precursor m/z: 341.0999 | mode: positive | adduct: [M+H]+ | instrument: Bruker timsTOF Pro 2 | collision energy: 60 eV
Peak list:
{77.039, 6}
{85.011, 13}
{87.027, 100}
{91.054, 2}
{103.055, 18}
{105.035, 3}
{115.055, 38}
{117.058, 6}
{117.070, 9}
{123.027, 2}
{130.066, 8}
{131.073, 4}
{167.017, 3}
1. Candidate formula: C15H20N2O3S2
2. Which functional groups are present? amide, sulfonamide, thioether, benzene ring
3. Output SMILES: CNS(=O)(=O)c1cccc2c1CCN(C(=O)C1CCSC1)C2
